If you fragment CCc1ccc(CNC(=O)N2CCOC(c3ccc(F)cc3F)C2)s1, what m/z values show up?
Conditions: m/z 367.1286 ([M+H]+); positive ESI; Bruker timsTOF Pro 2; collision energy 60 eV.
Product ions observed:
large (> 30 %) | 125.042 [C7H9S+],110.019 [C6H6S+],97.011 [C5H5S+],91.055 [C7H7+],70.029 [C3H4NO+]
medium (5–30 %) | 139.036 [C8H5F2+],127.037 [C7H5F2+],109.045 [C7H6F+],81.070,79.055,72.044 [C3H6NO+]
small (≤ 5 %) | 168.062 [C9H8F2N+],109.011,85.011 [C4H5S+],77.040,65.039
CCS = 186.6
